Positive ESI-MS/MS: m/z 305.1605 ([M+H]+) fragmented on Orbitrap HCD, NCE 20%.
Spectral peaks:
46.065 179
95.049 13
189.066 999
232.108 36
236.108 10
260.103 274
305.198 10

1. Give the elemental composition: C15H20N4O3
2. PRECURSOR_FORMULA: C15H21N4O3+
3. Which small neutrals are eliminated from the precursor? C2H7N (dimethylamine or ethylamine) to 260.103
4. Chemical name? N,N-dimethyl-2-{[4-(2-oxoimidazolidin-1-yl)phenyl]formamido}propanamide
5. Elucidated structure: O=C1NCCN1c1ccc(C(=O)NC(C)C(=O)N(C)C)cc1
